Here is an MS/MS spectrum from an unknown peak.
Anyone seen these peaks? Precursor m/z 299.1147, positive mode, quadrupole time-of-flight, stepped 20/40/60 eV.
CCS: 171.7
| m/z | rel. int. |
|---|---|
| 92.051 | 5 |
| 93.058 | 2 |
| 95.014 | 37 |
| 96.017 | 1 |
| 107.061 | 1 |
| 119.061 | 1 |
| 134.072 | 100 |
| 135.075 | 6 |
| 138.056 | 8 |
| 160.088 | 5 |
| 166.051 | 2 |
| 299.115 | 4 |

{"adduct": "[M+H]+", "precursor_ion": "C15H15N4O3+", "formula": "C15H14N4O3", "rdbe": "11", "smiles": "CC(NC(=O)c1ccoc1)C(=O)Nc1nc2ccccc2[nH]1"}
